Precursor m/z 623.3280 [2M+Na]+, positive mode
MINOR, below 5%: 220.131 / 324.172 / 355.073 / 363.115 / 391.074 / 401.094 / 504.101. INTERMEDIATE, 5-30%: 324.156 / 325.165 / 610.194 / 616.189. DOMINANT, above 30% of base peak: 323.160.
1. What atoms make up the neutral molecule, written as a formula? C15H20N6O
2. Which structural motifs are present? lactam; pyrazole
3. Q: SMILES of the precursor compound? Cc1cc(C)n(-c2ccc(NC3CCC(=O)N(C)C3)nn2)n1
4. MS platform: Bruker timsTOF Pro 2
5. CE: 20 eV
6. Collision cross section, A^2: 231.6
